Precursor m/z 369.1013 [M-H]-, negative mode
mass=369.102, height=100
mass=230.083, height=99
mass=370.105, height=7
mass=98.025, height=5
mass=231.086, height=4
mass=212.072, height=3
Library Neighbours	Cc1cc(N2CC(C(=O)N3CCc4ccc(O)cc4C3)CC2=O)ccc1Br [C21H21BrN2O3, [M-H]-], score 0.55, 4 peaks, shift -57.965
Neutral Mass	370.1084
Formula	C20H19ClN2O3
Groups	amide; lactam; phenol; benzene ring; aryl chloride
Name	1-(2-chlorophenyl)-4-(5-hydroxy-1,2,3,4-tetrahydroisoquinoline-2-carbonyl)pyrrolidin-2-one
Smiles	O=C(C1CC(=O)N(c2ccccc2Cl)C1)N1CCc2c(O)cccc2C1
Instrument	Bruker timsTOF Pro 2
Collision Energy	20 eV
Ccs	189.6
